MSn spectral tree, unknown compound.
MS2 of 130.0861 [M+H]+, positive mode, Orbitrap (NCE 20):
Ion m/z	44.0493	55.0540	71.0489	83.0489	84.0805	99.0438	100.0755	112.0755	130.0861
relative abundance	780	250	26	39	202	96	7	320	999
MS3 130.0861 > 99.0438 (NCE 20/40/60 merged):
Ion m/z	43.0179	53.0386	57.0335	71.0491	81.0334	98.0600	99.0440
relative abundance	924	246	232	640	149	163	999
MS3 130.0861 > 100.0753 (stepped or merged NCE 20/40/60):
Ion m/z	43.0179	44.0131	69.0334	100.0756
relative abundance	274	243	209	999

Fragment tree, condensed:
C6H12NO2+ -(CH5N)-> C5H7O2+
C6H12NO2+ -(CH2O)-> C5H10NO+
Provide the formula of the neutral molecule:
C6H11NO2
Structure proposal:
CN1CC(CC(=O)O)C1
